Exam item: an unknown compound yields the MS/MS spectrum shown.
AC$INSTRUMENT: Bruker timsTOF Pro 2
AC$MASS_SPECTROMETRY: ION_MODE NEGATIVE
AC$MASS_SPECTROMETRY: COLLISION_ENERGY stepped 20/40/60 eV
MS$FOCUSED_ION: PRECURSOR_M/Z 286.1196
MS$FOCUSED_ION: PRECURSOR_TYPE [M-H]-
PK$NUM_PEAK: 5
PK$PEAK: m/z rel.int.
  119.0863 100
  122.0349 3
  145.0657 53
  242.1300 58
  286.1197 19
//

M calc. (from [M-H]-): 286.1196 + 1.0073 = 287.1269 Da
Entry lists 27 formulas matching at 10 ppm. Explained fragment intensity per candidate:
C15H17N3O3 -0.4 ppm, 100%
C9H18N7O2P +3.2 ppm, 100%
C12H18FN3O4 -4.4 ppm, 100%
C8H14FN9O2 +5.0 ppm, 100%
Tie-break: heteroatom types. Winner C15H17N3O3 (-0.4 ppm, RDBE 9); runner-up C9H18N7O2P needs more element kinds.
Observed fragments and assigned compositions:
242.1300 C14H16N3O-, loss of carbon dioxide (CO2)
145.0657 C10H9O-, loss of C5H7N3O2
119.0863 C9H11-, loss of C6H5N3O3
Substructures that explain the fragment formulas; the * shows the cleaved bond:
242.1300 *Cn1cc(NC(=O)Cc2cc(C)cc(C)c2)cn1
145.0657 *C(=O)Cc1cc(C)cc(C)c1
119.0863 *Cc1cc(C)cc(C)c1
Solution: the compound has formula C15H17N3O3 and SMILES Cc1cc(C)cc(CC(=O)Nc2cnn(CC(=O)O)c2)c1.
